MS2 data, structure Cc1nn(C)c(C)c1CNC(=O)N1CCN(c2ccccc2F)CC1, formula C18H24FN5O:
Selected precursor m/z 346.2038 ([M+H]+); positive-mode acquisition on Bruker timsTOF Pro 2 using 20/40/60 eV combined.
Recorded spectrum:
Abundant [30-100%]:
123.0922 [C7H11N2+]	111.0923 [C6H11N2+]	166.0980 [C8H12N3O+]
Less abundant [5-30%]:
181.1140 [C10H14FN2+]	207.0935 [C11H12FN2O+]	109.0766
Low abundance [0-5%]:
138.0720 [C8H9FN+]
